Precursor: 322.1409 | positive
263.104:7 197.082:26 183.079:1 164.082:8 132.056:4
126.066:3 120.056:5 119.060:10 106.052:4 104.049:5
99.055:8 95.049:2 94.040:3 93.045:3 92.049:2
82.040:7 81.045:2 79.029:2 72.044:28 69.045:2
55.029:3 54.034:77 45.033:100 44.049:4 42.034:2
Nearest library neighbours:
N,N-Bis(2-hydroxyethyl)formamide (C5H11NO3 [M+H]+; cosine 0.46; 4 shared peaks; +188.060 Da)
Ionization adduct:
[M+H]+
Mass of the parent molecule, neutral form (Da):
321.1338
Top-ranked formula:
C16H15N7O
What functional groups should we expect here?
alcohol, benzene ring, pyrazole
Q: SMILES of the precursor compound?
OCCn1cc(Nc2ccc3nnc(-c4ccccc4)n3n2)cn1
MS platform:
Orbitrap ID-X
Collision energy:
NCE 60
